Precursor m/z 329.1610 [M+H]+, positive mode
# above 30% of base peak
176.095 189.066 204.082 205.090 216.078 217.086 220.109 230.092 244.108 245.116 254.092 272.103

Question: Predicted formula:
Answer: C17H20N4O3
Question: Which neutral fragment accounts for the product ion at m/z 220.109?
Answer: C6H7NO
Question: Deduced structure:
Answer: CCc1onc(C)c1NC(=O)c1cc(C(C)C)nc2onc(C)c12
Question: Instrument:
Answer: Bruker timsTOF Pro 2
Question: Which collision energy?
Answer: 40 eV
Question: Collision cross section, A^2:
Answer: 173.4
